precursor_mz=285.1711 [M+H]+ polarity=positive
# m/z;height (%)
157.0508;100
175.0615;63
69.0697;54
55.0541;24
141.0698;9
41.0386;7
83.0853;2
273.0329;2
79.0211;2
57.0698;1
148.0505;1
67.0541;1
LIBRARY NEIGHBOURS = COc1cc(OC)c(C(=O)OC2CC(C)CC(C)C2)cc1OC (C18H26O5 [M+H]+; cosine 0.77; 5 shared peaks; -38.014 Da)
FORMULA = C16H20N4O
FRAGMENTS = 175.0615 C8H7N4O+, 157.0508 C8H5N4+, 69.0697 C5H9+, 55.0541 C4H7+, 41.0386 C3H5+
RDBE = 9
SMILES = N#Cc1ncc2cc(CO)n(CCC3CCCCC3)c2n1
INSTRUMENT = Orbitrap ID-X
COLLISION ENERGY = 60% (normalized)
